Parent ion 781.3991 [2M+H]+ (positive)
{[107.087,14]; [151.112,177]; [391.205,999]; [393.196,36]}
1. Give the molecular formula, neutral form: C21H30N2O3S
2. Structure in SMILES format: O=S(=O)(c1ccc(CNC2C3CCOC3C23CCCC3)cc1)N1CCCC1
3. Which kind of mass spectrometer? Bruker timsTOF Pro 2
4. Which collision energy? 40 eV
5. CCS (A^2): 286.8
